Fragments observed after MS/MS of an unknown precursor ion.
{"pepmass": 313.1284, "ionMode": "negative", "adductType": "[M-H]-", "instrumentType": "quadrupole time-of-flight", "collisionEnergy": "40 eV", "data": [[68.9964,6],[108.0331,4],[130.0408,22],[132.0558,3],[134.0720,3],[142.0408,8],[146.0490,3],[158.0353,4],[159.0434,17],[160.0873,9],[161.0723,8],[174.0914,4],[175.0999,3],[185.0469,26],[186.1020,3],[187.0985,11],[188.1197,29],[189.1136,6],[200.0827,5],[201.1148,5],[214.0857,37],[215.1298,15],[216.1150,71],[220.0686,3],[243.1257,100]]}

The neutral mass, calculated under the [M-H]- assumption, is 313.1284 + 1.0073 = 314.1357 Da.
Mass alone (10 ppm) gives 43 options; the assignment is C14H17F3N4O, error +0.7 ppm, RDBE 7.
With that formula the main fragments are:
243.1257 C13H15N4O-, loss of CHF3
216.1150 C12H14N3O-, loss of C2H2F3N
215.1298 C12H15N4-, loss of C2HF3O
188.1197 C11H14N3-, loss of C3H2F3NO
130.0408 C7H4N3-, loss of C7H12F3NO
Substructures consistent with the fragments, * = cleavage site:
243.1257 *C1(O)CCN(c2nnc(CC)c(CC)c2C#N)C1
216.1150 *c1c(N2CCC(*)(O)C2)nnc(CC)c1CC
215.1298 *CCN(C*)c1nnc(CC)c(CC)c1C#N
The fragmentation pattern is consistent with CCc1nnc(N2CCC(O)(C(F)(F)F)C2)c(C#N)c1CC, formula C14H17F3N4O.
